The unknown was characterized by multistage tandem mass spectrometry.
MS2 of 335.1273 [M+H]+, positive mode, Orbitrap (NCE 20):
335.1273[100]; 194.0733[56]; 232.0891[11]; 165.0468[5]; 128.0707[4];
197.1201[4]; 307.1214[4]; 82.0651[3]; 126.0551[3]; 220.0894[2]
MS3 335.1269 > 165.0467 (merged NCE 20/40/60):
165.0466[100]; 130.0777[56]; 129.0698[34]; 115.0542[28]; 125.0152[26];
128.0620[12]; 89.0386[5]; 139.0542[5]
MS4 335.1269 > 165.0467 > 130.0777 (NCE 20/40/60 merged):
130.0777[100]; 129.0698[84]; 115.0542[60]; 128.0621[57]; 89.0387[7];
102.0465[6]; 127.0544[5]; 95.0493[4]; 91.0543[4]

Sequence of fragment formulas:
C16H20ClN4O2+ -(C6H10N4O2)-> C10H10Cl+ -(Cl)-> C10H10+
1. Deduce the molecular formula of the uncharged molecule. C16H19ClN4O2
2. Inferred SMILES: O=C(O)Cn1cc(CCN2CCCC2c2cccc(Cl)c2)nn1
